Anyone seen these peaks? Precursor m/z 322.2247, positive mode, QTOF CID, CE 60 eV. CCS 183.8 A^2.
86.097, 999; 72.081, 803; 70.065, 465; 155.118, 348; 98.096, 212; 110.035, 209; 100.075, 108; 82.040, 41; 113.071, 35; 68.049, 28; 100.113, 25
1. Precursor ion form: [M+H]+
2. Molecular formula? C16H27N5O2
3. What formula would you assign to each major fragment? 155.118 C8H15N2O+; 110.035 C4H4N3O+; 100.075 C5H10NO+; 98.096 C6H12N+; 86.097 C5H12N+; 82.040 C3H4N3+; 72.081 C4H10N+; 70.065 C4H8N+
4. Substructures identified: lactam, urea, pyrazole
5. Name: N-(1-tert-butyl-1H-pyrazol-4-yl)-3-oxo-4-propyl-1,4-diazepane-1-carboxamide
6. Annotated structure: C(C)CN1CCCN(C(=O)Nc2cnn(C(C)(C)C)c2)CC1=O
